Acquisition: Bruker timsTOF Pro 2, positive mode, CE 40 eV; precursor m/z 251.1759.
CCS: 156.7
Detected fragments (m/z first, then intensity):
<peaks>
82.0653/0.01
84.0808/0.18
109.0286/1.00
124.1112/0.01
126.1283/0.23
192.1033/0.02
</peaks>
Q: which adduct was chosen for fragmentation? [M+H]+
Exact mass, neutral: 250.1681
What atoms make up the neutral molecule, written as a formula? C14H22N2O2
Formula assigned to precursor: C14H23N2O2+
Which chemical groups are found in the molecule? amide, tertiary amine, piperidine, furan
Assigned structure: Cc1occc1C(=O)NC1CCN(C(C)C)CC1
